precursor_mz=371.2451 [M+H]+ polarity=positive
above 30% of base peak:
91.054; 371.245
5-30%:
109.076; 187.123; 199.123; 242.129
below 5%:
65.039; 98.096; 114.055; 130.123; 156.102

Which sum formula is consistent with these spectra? C21H30N4O2. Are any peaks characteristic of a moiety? 91.054 = benzyl/tropylium. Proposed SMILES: COC1CCN(C(=O)NCc2c(C)nn(Cc3ccccc3)c2C)C(C)C1. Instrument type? Bruker timsTOF Pro 2. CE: 20/40/60 eV combined. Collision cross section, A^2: 197.7.
